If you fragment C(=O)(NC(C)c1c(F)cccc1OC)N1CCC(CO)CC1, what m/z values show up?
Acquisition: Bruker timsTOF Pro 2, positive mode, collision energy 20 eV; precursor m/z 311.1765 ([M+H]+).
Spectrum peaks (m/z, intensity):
MINOR (≤ 5 %): [98.0966]
MODERATE (5–30 %): [116.1073 311.1766 185.1290]
MAJOR (> 30 %): [153.0716 142.0869 159.1134]
Ion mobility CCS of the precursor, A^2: 173.0
